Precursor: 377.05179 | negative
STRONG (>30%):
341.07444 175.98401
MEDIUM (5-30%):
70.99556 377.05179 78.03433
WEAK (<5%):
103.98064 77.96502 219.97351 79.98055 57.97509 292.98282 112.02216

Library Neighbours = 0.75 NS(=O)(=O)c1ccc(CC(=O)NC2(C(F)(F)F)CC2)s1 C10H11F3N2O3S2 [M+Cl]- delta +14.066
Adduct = [M+Cl]-
Formula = C13H18N4O3S2
Smiles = Cc1nccn1CCCNC(=O)c1sc(S(N)(=O)=O)cc1C
Instrument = Orbitrap ID-X
Collision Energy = stepped or merged NCE 15/20/60
